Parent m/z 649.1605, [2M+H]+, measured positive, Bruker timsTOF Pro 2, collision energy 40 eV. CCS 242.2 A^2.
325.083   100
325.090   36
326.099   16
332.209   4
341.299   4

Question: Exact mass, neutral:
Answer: 324.0755
Question: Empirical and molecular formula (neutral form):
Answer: C12H15F3N2O3S
